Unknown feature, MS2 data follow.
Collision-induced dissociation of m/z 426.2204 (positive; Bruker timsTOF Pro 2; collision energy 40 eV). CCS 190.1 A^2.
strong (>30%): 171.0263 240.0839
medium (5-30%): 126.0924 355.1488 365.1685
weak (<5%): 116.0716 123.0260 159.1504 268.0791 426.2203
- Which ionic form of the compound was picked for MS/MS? [M+H]+
- Neutral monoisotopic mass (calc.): 425.2126
- Precursor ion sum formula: C21H30F2N3O4+
- Interpreted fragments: 365.1685 C19H23F2N2O3+, 355.1488 C17H21F2N2O4+, 240.0839 C12H12F2NO2+, 171.0263 C8H5F2O2+, 126.0924 C7H12NO+
- Peak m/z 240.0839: C12H12F2NO2+
- Which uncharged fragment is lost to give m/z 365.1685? C2H7NO
- Neutral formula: C21H29F2N3O4
- Anyone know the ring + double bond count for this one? 8
- Present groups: amide, alcohol, tertiary amine, benzene ring, piperazine, pyrrolidine
- Tentative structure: CC1(C)CN(C(=O)C2CCCN2C(=O)c2ccccc2OC(F)F)CCN1CCO
